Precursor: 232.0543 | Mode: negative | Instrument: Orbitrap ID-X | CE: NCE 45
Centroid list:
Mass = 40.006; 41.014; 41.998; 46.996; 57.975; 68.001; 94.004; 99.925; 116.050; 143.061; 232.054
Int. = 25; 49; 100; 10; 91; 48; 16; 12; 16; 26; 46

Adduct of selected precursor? [M-H]-. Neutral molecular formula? C11H11N3OS. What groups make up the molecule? thioether, benzene ring. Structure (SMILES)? CSc1nc(=O)c(Cc2ccccc2)n[nH]1.
